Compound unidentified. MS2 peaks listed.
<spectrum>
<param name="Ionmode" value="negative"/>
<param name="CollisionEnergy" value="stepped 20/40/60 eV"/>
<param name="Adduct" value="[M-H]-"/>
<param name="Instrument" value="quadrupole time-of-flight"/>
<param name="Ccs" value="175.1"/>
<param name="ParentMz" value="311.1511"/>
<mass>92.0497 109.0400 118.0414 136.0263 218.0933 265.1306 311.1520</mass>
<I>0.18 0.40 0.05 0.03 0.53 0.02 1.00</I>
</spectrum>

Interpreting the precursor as [M-H]- gives M = 311.1511 + 1.0073, i.e. 312.1584 Da.
Taking C17H20N4O2 from the 30 candidates at 10 ppm (-0.8 ppm error, RDBE 10).
Major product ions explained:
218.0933 C11H12N3O2-, loss of C6H7N
136.0263 C6H4N2O2-, loss of C11H15N2
118.0414 C6H4N3-, loss of C11H15NO2
109.0400 C5H5N2O-, loss of C12H14N2O
92.0497 C6H6N-, loss of C11H13N3O2
Observed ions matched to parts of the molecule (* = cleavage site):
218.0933 *N1CCCCC1C(=O)Nc1ncccc1O
136.0263 *C(=O)Nc1ncccc1O
109.0400 *Nc1ncccc1O
92.0497 *Cc1cccnc1
Formula C17H20N4O2 - structure c1ccc(CN2CCCCC2C(=O)Nc2ncccc2O)cn1.
